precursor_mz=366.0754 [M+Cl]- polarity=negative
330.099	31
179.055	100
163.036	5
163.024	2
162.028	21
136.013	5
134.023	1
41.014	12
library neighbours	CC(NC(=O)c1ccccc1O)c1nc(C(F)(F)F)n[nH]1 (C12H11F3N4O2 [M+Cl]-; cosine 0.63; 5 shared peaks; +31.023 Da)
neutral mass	331.1056
formula	C13H13F4N5O
fragments	330.099 C13H12F4N5O-; 179.055 C5H6F3N4-; 162.028 C5H3F3N3-; 136.013 C3HF3N3-; 41.014 CHN2-
smiles	Cc1cccc(NC(=O)NC(C)c2nc(C(F)(F)F)n[nH]2)c1F
instrument	Orbitrap ID-X, MSn scans merged into one pseudo-MS2
collision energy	NCE 15/20/40/60 merged
